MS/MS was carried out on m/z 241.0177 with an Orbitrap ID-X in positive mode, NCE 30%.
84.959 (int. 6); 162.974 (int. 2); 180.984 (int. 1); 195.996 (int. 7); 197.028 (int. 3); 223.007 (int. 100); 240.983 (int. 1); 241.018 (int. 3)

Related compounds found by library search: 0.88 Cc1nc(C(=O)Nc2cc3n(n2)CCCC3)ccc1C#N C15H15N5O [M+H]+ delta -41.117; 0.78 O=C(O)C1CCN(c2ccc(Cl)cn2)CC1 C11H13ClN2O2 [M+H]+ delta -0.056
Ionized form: [M+H]+
Formula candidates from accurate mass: C7H9FO6S (+0.2 ppm), C10H6ClFN2O2 (+1.0 ppm), C9H6FN2O3P (+1.7 ppm), C10H8O5S (+4.9 ppm); 13 CHNOPSFCl formulas within 5 ppm
Formula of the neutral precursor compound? C10H6ClFN2O2
Double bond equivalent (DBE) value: 8
Structure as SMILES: O=C(O)c1cn[nH]c1-c1ccc(F)c(Cl)c1
Common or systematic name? 3-(3-chloro-4-fluorophenyl)-1H-pyrazole-4-carboxylic acid
